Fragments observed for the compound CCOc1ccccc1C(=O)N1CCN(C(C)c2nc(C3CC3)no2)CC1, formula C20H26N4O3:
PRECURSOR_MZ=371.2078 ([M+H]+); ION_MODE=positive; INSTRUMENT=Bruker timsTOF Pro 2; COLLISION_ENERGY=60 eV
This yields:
| Mass | I |
| :-: | :-: |
| 65.0388 | 41 |
| 77.0385 | 89 |
| 91.0545 | 85 |
| 93.0336 | 185 |
| 93.0699 | 95 |
| 103.0541 | 160 |
| 107.0488 | 22 |
| 121.0285 | 1000 |
| 121.0650 | 469 |
| 123.0246 | 21 |
| 131.0491 | 197 |
| 149.0596 | 98 |
| 171.0251 | 33 |
CCS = 192.3
